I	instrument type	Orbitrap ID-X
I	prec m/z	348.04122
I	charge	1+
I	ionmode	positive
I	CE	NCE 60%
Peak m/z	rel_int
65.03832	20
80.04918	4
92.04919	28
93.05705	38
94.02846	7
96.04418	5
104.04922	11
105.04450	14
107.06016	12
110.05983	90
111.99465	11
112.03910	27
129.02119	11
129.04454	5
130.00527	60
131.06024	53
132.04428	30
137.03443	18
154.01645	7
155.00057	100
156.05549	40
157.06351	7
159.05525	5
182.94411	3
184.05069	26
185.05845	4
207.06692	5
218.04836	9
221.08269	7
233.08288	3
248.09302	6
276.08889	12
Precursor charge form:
[M+H]+
Theoretical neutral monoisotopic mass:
347.0341
Which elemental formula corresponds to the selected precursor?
C15H12Cl2N5O+
Q: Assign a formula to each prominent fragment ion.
184.05069 C10H6N3O+; 107.06016 C6H7N2+; 105.04450 C6H5N2+; 93.05705 C6H7N+; 92.04919 C6H6N+
How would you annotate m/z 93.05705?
C6H7N+
Lost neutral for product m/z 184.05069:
C5H6Cl2N2
Give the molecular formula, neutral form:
C15H11Cl2N5O
Double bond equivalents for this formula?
12
Identify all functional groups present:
aniline nitrogen; pyridine; aryl chloride
Inferred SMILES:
O=c1c(Cl)c(NCc2ccccn2)cnn1-c1cccc(Cl)n1
